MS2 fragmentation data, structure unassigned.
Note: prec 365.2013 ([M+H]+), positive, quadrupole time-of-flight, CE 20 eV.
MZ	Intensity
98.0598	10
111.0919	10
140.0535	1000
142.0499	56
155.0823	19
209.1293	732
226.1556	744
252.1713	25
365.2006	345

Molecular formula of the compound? C18H28N4O2S
Write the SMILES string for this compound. Cc1nc(C)c(C(C)NC(=O)C2CCCN(C(=O)N3CCCC3)C2)s1
